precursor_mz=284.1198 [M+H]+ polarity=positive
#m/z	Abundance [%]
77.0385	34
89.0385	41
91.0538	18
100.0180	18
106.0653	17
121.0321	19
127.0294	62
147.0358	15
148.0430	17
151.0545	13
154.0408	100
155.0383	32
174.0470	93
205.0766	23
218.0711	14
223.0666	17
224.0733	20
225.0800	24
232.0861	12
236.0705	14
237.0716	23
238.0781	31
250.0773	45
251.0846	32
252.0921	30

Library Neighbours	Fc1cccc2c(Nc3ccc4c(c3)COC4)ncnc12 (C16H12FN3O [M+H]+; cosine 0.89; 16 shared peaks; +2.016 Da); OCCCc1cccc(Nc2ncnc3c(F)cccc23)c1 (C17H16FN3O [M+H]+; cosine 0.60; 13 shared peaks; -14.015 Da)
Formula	C16H14FN3O
Precursor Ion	C16H15FN3O+
Fragments	251.0846 C15H10FN3+; 250.0773 C15H9FN3+; 127.0294 C8H3N2+; 89.0385 C7H5+; 77.0385 C6H5+
Smiles	COCc1cccc(Nc2ncnc3c(F)cccc23)c1
Instrument	Bruker timsTOF Pro 2
Collision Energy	60 eV
Ccs	167.6
